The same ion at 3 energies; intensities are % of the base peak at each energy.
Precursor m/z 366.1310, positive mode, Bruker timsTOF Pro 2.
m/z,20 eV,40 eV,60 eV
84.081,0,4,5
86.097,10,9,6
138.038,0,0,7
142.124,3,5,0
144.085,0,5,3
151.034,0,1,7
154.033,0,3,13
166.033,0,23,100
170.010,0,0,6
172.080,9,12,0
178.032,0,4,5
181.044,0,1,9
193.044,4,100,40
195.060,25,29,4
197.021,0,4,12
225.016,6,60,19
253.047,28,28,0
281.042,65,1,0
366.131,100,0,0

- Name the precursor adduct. [M+H]+
- Peak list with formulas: 281.042 C12H13N2O2S2+; 253.047 C11H13N2OS2+; 225.016 C9H9N2OS2+; 197.021 C8H9N2S2+; 195.060 C9H11N2OS+; 193.044 C9H9N2OS+; 172.080 C8H14NOS+; 154.033 C7H8NOS+
- Neutral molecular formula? C17H23N3O2S2
- What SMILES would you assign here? Cc1sc2nc(CSC(C)C(=O)N3CCCCC3)[nH]c(=O)c2c1C
